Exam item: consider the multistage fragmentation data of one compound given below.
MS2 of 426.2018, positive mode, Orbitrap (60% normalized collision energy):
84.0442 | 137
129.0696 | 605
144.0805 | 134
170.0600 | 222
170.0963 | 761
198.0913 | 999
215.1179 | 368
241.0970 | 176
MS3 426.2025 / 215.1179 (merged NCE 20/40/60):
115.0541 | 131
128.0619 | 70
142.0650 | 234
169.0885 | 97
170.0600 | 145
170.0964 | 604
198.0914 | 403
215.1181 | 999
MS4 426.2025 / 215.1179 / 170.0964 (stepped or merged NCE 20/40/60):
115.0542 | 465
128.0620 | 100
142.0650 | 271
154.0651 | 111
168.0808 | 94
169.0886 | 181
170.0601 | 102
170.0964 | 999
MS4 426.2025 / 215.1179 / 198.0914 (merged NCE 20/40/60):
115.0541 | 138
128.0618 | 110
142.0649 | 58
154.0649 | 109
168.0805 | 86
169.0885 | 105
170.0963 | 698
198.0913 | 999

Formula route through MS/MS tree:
C23H28N3O5+, minus C10H13NO4 gives C13H15N2O+, minus CH3NO gives C12H12N+
C23H28N3O5+, minus C10H13NO4 gives C13H15N2O+, minus H3N gives C13H12NO+
1. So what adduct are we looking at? [M+H]+
2. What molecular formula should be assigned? C23H27N3O5
3. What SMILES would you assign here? CC(C)(C)OC(=O)NCCCC#Cc1cccc2c1CN(C1CCC(=O)NC1=O)C2=O
